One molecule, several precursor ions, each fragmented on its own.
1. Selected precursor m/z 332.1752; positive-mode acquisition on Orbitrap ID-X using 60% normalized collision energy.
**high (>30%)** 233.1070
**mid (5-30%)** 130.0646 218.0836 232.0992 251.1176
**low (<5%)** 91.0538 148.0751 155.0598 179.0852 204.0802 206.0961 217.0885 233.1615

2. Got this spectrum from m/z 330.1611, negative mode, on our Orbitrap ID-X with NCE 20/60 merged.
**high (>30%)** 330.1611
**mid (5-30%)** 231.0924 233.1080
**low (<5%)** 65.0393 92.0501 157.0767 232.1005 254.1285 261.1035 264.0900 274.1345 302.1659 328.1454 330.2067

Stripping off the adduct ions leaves 331.1679 from 332.1752 as [M+H]+, 331.1684 from 330.1611 as [M-H]-.
{"formula": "C21H21N3O", "fragments": "from the [M+H]+ precursor, 233.1070 C16H13N2+, 232.0992 C16H12N2+, 218.0836 C15H10N2+", "smiles": "Cc1ccc2nc(C(=O)N3CCCC3)cc(Nc3ccccc3)c2c1"}
